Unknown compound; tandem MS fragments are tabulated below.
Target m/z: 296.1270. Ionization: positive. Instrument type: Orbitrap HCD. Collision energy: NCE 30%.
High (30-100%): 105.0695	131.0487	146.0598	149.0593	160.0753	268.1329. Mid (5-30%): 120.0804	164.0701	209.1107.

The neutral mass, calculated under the [M+H]+ assumption, is 296.1270 - 1.0073 = 295.1197 Da.
How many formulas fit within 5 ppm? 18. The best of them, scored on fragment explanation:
C12H18N5O2P -0.3 ppm, 78%
C11H14FN7O2 +1.4 ppm, 78%
C8H15F2N7O3 -2.4 ppm, 78%
C18H17NO3 -3.8 ppm, 98%
C9H19FN5O3P -4.2 ppm, 57%
Formula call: C18H17NO3 | -3.8 ppm | RDBE 11
What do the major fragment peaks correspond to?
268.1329 C17H18NO2+, loss of carbon monoxide (CO)
164.0701 C9H10NO2+, loss of C9H8O
160.0753 C10H10NO+, loss of C8H8O2
149.0593 C9H9O2+, loss of C9H9NO
146.0598 C9H8NO+, loss of C9H10O2
131.0487 C9H7O+, loss of C9H11NO2
105.0695 C8H9+, loss of C10H9NO3
Formula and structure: C18H17NO3; O=C(O)c1ccc(CCNC(=O)C2Cc3ccccc32)cc1
